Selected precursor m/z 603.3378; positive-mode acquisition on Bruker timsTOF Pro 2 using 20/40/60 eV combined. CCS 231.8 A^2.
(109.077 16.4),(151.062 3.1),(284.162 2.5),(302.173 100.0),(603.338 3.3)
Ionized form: [2M+H]+. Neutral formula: C14H19N7O. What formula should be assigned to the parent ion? C28H39N14O2+. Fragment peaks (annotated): 302.173 C14H20N7O+, 151.062 C6H7N4O+, 109.077 C6H9N2+. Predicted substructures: amide, pyrazole. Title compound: 1-methyl-5-{4H,5H,6H,7H-[1,2,4]triazolo[1,5-a]pyrimidine-2-carbonyl}-1H,4H,5H,6H,7H,8H-pyrazolo[4,3-c]azepine. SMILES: Cn1ncc2c1CCCN(C(=O)c1nc3n(n1)CCCN3)C2.
